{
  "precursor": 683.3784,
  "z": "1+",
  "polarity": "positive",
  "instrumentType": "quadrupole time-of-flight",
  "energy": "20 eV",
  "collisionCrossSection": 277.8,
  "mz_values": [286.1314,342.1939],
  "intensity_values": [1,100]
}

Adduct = [2M+H]+
Neutral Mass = 341.1852
Formula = C18H23N5O2
Smiles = CC(C)(C)n1cc(C(=O)Nc2ccc(C(=O)N3CCCC3)cc2)nn1
